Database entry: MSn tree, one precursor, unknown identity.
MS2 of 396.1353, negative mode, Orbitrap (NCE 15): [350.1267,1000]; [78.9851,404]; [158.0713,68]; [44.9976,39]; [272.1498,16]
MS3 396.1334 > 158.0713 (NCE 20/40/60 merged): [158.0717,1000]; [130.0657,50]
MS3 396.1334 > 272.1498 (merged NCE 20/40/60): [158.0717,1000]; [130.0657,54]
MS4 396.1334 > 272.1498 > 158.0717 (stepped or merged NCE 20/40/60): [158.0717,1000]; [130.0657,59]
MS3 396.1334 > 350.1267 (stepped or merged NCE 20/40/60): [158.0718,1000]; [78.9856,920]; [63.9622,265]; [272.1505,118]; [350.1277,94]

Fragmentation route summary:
C16H22N5O5S- -(CH2O2)-> C15H20N5O3S-
{"adduct": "[M+HCOO]-", "formula": "C15H21N5O3S", "smiles": "Cc1cc(-c2ccncc2)nn1CCNC(=O)CN(C)S(C)(=O)=O"}
